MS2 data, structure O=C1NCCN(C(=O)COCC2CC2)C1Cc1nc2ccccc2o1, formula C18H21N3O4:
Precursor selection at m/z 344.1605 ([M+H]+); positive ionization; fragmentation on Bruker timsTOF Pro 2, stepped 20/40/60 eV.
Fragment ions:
**+++, > 30 %** 172.040 [C10H6NO2+], 344.161 [C18H22N3O4+]
**++, 5–30 %** 99.056 [C4H7N2O+], 134.061 [C8H8NO+], 144.045 [C9H6NO+], 188.108, 232.109 [C12H14N3O2+], 286.155 [C16H20N3O2+], 290.115 [C14H16N3O4+]
**+, ≤ 5 %** 102.056 [C4H8NO2+], 146.061 [C9H8NO+], 214.098 [C12H12N3O+], 218.118, 226.086, 244.109 [C13H14N3O2+], 272.104 [C14H14N3O3+]
CCS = 181.8
